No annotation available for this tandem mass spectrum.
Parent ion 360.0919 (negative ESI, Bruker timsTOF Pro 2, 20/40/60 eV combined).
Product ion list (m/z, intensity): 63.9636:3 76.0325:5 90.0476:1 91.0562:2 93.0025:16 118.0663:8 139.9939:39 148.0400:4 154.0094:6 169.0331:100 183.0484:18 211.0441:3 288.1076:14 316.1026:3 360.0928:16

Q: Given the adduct [M-H]-, what is the neutral mass? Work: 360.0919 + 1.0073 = 361.0992 Da.
Note: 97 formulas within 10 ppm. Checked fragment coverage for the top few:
C17H17FN3O3P +0.1 ppm, 99%
C11H19N7O3S2 +0.3 ppm, 100%
C15H20FNO6S -1.0 ppm, 97%
C9H21FN5O5PS +1.9 ppm, 100%
C18H19NO5S +2.2 ppm, 100%
In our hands C18H19NO5S and C11H19N7O3S2 covered the product ions equally; we went with C18H19NO5S (+2.2 ppm, RDBE 10).
Subformula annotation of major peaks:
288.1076 C16H18NO2S-, loss of C2O3
169.0331 C8H9O2S-, loss of C10H9NO3
139.9939 C6H4O2S-, loss of C12H14NO3
118.0663 C8H8N-, loss of C10H10O5S
93.0025 C2H5O2S-, loss of C16H13NO3
Substructure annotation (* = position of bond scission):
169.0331 *c1ccc(S(=O)(=O)CC)cc1
139.9939 *c1ccc(S(*)(=O)=O)cc1
118.0663 *CN(*)Cc1ccccc1
93.0025 *S(=O)(=O)CC
The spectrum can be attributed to 2-{N-benzyl-1-[4-(ethanesulfonyl)phenyl]formamido}acetic acid, C18H19NO5S, CCS(=O)(=O)c1ccc(C(=O)N(CC(=O)O)Cc2ccccc2)cc1.
